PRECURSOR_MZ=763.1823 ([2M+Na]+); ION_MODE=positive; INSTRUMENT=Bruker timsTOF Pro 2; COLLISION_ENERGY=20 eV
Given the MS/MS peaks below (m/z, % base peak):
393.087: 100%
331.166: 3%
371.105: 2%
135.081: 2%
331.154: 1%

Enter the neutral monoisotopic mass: 370.0963
Determine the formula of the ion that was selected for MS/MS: C34H34F6N4NaO4S2+
Formula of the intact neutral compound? C17H17F3N2O2S
double_bond_equivalents: 9
Name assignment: N-[(1S)-1-(1,3-thiazol-2-yl)ethyl]-1-[3-(trifluoromethoxy)phenyl]cyclobutane-1-carboxamide
Annotation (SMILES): CC(NC(=O)C1(c2cccc(OC(F)(F)F)c2)CCC1)c1nccs1
